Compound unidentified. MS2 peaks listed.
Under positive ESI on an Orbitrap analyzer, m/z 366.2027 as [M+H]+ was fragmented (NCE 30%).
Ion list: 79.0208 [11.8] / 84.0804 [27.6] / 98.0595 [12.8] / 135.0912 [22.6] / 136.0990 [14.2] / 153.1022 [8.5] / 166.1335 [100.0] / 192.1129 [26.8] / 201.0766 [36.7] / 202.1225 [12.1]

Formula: C19H23N7O
Smiles: [nH]1ncc(C2CCN(C(=O)Nc3cccc(-c4ncn(C)n4)c3)CC2)c1C
